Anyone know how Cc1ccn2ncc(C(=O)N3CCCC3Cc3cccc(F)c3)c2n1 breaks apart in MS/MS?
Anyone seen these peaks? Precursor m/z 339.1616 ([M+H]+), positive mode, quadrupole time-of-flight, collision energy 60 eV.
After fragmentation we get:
MZ, INTENSITY
78.034, 87
93.045, 26
105.046, 253
132.056, 294
160.051, 999
Ion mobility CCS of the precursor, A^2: 174.7
